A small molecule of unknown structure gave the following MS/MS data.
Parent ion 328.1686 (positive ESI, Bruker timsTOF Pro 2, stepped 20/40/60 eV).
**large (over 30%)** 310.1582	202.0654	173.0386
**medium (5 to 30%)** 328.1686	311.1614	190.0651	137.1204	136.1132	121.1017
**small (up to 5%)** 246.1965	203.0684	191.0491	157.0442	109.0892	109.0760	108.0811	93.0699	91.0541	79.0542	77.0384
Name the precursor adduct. [M+H]+
Empirical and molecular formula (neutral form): C15H25N3O3S
Identity: 2-[(1-ethyl-2-methyl-1H-imidazol-4-yl)sulfonyl]-decahydroisoquinolin-4a-ol
SMILES: CCn1cc(S(=O)(=O)N2CCC3(O)CCCCC3C2)nc1C
